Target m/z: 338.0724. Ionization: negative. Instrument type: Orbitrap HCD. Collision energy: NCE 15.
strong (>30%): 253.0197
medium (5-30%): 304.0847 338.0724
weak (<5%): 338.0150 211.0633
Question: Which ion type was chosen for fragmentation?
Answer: [M-H]-
Question: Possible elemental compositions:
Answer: C16H19ClNO3P (+1.7 ppm), C13H11F6N3O (-2.8 ppm), C15H18ClN3O2S (-3.4 ppm), C13H12ClF2N7 (-4.1 ppm), C7H20Cl2FN7OS (-4.2 ppm); 43 CHNOPSFCl formulas within 5 ppm
Question: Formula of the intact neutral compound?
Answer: C15H18ClN3O2S
Question: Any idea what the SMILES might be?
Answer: CCCC(=O)Nc1ccc(Cl)c(NC(=S)NC(=O)C2CC2)c1
